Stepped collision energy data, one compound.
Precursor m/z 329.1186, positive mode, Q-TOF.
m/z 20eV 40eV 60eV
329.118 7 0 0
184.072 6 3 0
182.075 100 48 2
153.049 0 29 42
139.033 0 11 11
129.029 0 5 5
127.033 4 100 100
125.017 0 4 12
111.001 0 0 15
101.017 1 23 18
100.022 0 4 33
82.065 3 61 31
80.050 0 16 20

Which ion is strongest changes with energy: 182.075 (C8H12N3S+) at the low end, 127.033 (C5H7N2S+) at the high end.
{"adduct": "[M+H]+", "formula": "C15H16N6OS", "smiles": "c1ccc(-c2noc(CN3CCN(c4nccs4)CC3)n2)nc1"}
